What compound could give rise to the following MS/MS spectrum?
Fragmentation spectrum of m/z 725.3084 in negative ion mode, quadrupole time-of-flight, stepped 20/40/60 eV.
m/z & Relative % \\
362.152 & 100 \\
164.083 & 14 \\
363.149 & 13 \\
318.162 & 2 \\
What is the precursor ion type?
[2M-H]-
What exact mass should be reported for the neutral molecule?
363.1583
Composition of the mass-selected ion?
C42H41N6O6-
Product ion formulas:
362.152 C21H20N3O3-; 164.083 C8H10N3O-
What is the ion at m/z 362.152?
C21H20N3O3-
Which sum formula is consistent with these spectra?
C21H21N3O3
Sum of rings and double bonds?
13
Substructures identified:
carboxylic acid; amide; benzene ring; pyrazole
Give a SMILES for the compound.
O=C(O)CC(NC(=O)c1cnn2c1CCCC2)c1ccc2ccccc2c1
